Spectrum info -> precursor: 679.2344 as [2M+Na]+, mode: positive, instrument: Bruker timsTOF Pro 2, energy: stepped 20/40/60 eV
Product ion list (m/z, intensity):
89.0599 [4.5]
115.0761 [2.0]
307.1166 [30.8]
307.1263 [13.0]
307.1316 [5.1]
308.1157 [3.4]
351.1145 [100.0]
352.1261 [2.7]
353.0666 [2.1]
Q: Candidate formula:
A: C18H17FN2O3
Q: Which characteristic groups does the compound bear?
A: carboxylic acid; amide; benzene ring; pyridine; aryl fluoride
Q: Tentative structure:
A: O=C(O)c1cc(C(=O)N(Cc2ccccc2F)CC2CC2)ccn1
